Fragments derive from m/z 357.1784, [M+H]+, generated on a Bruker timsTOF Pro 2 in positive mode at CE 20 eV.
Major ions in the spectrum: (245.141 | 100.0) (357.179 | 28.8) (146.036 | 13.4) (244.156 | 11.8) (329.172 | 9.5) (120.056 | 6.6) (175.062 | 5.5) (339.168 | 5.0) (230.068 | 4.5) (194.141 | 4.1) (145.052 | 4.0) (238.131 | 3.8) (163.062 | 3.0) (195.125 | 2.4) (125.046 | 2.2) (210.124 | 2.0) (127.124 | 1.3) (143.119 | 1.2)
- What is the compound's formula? C16H20N8O2
- Structure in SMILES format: CC(C)(C)C(CNC(=O)c1c[nH]nn1)NC(=O)c1cnc2cccnn12
- Compound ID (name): N-{3,3-dimethyl-1-[(1H-1,2,3-triazol-4-yl)formamido]butan-2-yl}imidazo[1,2-b]pyridazine-3-carboxamide
